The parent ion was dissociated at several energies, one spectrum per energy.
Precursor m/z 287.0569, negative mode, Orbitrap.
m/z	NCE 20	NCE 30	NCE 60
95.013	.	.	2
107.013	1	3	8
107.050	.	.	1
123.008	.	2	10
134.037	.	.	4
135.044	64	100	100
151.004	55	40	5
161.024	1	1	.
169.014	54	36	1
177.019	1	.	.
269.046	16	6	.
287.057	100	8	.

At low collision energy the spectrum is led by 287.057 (C15H11O6-); at high energy, 135.044 (C8H7O2-) takes over.
adduct	[M-H]-
fragments	269.046 C15H9O5-; 151.004 C7H3O4-; 135.044 C8H7O2-; 123.008 C6H3O3-
formula	C15H12O6
class	Phenylpropanoids and polyketides > Flavonoids
name	Isookanin
smiles	O=C1CC(c2ccc(O)c(O)c2)Oc2c1ccc(O)c2O
